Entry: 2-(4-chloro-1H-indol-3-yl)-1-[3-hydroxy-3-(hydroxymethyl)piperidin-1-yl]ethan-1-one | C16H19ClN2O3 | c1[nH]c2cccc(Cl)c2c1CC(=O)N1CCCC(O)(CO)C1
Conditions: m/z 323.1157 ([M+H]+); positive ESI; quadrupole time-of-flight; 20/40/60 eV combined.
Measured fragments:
- ABUNDANT [> 30 %]: 96.081	114.092	164.027	323.116
- LESS ABUNDANT [5–30 %]: 84.081	128.050	129.058	132.102	305.104
- LOW ABUNDANCE [≤ 5 %]: 81.057	83.074	101.039	102.047
Collision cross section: 171.4
